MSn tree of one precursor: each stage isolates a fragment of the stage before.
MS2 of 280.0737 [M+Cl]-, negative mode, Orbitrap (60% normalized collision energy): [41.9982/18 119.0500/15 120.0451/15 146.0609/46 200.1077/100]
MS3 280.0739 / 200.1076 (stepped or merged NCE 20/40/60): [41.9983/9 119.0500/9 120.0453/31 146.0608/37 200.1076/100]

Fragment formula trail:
C14H15ClNO3-, minus CHClO2 gives C13H14NO-
Formula: C14H15NO3. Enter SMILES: O=C(O)c1cccc(C(=O)NC2CC=CCC2)c1. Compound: 3-[(cyclohex-3-en-1-yl)carbamoyl]benzoic acid.
